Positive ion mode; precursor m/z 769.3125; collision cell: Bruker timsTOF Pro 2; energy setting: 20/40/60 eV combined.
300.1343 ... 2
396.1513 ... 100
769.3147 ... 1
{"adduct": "[2M+Na]+", "formula": "C17H22F3N3O3", "name": "N-[3-oxo-3-(piperidin-1-yl)propyl]-2-[(1,1,1-trifluoropropan-2-yl)oxy]pyridine-3-carboxamide", "smiles": "CC(Oc1ncccc1C(=O)NCCC(=O)N1CCCCC1)C(F)(F)F"}
